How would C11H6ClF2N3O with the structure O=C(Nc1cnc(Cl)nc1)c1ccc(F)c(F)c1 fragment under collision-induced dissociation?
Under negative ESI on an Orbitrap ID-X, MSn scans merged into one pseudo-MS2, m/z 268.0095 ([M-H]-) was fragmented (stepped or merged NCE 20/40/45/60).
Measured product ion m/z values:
S [30-100%]: 113.0205 [C6H3F2-] 268.0083 [C11H5ClF2N3O-]. M [5-30%]: 73.0082 [C6H-] 93.0143 [C6H2F-]. W [0-5%]: 41.9981 [CNO-] 153.9809 [C5HClN3O-].
